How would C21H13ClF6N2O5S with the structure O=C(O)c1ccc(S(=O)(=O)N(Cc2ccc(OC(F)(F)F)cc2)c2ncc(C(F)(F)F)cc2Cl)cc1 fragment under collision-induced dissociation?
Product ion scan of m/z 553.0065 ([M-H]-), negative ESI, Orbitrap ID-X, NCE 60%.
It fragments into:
High [above 30% of base peak] at m/z 84.9903 [CF3O-]; 369.0222.
Mid [5-30%] at m/z 270.0170; 63.9620 [O2S-]; 159.0170.
